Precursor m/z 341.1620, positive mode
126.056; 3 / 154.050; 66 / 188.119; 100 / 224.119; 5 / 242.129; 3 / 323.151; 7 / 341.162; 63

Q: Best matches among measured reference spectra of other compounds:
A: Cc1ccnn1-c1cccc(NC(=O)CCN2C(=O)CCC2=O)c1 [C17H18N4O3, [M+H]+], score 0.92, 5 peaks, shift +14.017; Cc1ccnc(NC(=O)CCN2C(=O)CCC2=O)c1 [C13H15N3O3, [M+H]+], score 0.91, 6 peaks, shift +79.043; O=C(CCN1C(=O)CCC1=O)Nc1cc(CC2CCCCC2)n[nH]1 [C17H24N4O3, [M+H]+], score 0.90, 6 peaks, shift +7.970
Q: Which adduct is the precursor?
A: [M+H]+
Q: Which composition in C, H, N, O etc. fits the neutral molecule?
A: C18H20N4O3
Q: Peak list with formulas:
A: 323.151 C18H19N4O2+, 242.129 C14H16N3O+, 224.119 C14H14N3+, 188.119 C11H14N3+, 154.050 C7H8NO3+
Q: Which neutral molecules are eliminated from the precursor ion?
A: H2O (water) to 323.151
Q: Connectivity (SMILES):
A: C1(=O)CCC(=O)N1CCC(=O)Nc1cc(-c2cc(C)cc(C)c2)n[nH]1
Q: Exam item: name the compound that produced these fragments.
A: N-[3-(3,5-dimethylphenyl)-1H-pyrazol-5-yl]-3-(2,5-dioxopyrrolidin-1-yl)propanamide
Q: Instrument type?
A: Bruker timsTOF Pro 2
Q: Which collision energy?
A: 20 eV
Q: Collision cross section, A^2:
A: 190.0
